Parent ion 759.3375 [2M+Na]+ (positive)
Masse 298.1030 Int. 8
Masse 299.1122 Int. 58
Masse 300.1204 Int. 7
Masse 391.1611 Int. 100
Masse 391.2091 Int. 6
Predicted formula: C21H24N2O4. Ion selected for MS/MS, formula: C42H48N4NaO8+. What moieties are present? carboxylic acid; amide; benzene ring; pyridine; piperidine. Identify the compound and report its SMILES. Cc1cc(C(=O)N2CCCC(C(=O)O)C2)cc(C)c1OCc1cccnc1. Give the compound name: 1-{3,5-dimethyl-4-[(pyridin-3-yl)methoxy]benzoyl}piperidine-3-carboxylic acid. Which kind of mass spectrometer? Bruker timsTOF Pro 2. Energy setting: 60 eV. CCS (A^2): 266.6.
